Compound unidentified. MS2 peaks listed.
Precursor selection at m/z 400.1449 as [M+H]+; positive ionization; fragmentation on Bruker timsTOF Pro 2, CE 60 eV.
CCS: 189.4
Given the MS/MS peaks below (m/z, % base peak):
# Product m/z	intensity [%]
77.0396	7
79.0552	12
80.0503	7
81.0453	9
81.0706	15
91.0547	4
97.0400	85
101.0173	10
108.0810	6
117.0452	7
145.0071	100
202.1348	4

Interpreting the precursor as [M+H]+ gives M = 400.1449 - 1.0073, i.e. 399.1376 Da.
Formula: C19H21N5O3S, +2.8 ppm, RDBE 12 (one of 133 candidates at 10 ppm).
Peak-by-peak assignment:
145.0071 C4H5N2O2S+, loss of C15H17N3O
101.0173 C3H5N2S+, loss of C16H17N3O3
81.0706 C6H9+, loss of C13H13N5O3S
81.0453 C4H5N2+, loss of C15H17N3O3S
79.0552 C6H7+, loss of C13H15N5O3S
Fragment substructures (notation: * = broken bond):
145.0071 *S(=O)(=O)c1ccnn1C
81.0453 *c1ccnn1C
79.0552 *c1ccccc1
Conclusion: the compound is Cn1nccc1S(=O)(=O)N1CC2CCCC2(c2nc(-c3ccccc3)no2)C1, formula C19H21N5O3S.
